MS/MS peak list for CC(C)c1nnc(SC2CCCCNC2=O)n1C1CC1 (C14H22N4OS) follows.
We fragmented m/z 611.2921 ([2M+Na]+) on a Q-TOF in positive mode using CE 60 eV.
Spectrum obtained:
peaks = [
    (135.067, 2),
    (166.030, 32, "C6H9NNaOS+"),
    (174.101, 5, "C8H13N3Na+"),
    (177.031, 3),
    (190.040, 4),
    (205.068, 5),
    (206.073, 13, "C8H13N3NaS+"),
    (317.142, 100, "C14H22N4NaOS+")
]
CCS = 244.4
